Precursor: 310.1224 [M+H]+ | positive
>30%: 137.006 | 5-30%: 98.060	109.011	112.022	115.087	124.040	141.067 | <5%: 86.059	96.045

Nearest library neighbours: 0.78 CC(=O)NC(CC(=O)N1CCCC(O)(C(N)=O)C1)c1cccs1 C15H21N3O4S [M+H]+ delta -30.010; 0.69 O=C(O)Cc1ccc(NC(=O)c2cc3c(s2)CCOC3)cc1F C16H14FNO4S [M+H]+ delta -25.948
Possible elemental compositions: C14H19N3O3S (+1.3 ppm), C10H19N3O8 (-6.8 ppm), C13H22Cl2FN3 (-7.6 ppm), C11H21Cl2N5O (+9.1 ppm), C11H23N3O3S2 (-9.6 ppm); 38 CHNOPSFCl formulas within 10 ppm
What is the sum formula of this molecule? C14H19N3O3S
Which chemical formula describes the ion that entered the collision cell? C14H20N3O3S+
Major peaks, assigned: 137.006 C7H5OS+; 124.040 C6H6NO2+; 115.087 C5H11N2O+; 109.011 C6H5S+; 98.060 C5H8NO+
Canonical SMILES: CC(=O)NC(CC(=O)N1CCC(C(N)=O)C1)c1cccs1
MS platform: Bruker timsTOF Pro 2
Which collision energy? 40 eV
CCS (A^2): 255.2
